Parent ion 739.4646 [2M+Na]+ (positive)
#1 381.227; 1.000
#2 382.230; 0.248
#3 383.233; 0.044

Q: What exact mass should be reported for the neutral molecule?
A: 358.2369
Q: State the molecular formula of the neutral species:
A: C20H30N4O2
Q: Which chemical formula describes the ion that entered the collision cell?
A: C40H60N8NaO4+
Q: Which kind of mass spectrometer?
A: Bruker timsTOF Pro 2
Q: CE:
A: 60 eV
Q: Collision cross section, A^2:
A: 280.0
